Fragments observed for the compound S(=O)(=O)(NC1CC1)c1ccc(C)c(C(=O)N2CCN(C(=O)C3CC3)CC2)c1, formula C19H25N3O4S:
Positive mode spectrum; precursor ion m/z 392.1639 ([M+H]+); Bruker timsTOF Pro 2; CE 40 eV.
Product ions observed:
strong (>30%): 238.0543
medium (5-30%): 118.0419 131.0728
weak (<5%): 129.0709 131.0859 146.0971 183.0115 324.1371
Collision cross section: 184.7
